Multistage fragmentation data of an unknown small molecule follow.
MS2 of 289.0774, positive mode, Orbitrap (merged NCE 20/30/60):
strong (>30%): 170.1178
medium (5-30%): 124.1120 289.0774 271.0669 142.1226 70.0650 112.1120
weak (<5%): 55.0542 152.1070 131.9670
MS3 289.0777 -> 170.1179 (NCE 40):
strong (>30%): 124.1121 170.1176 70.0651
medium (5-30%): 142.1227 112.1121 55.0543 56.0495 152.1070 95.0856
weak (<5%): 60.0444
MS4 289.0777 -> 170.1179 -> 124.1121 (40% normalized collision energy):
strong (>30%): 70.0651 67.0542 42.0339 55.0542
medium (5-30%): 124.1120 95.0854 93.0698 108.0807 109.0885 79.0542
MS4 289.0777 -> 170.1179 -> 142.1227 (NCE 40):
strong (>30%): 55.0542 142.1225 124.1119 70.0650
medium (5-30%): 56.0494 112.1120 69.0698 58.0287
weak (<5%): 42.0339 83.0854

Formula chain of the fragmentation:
C12H18ClN2O2S+ -(C3H2ClNS)-> C9H16NO2+ -(CH2O2)-> C8H14N+
C12H18ClN2O2S+ -(C3H2ClNS)-> C9H16NO2+ -(CO)-> C8H16NO+
1. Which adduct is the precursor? [M+H]+
2. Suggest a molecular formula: C12H17ClN2O2S
3. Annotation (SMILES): CCC1(C(=O)O)CCN(Cc2ncc(Cl)s2)CC1
4. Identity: 1-[(5-chloro-1,3-thiazol-2-yl)methyl]-4-ethylpiperidine-4-carboxylic acid
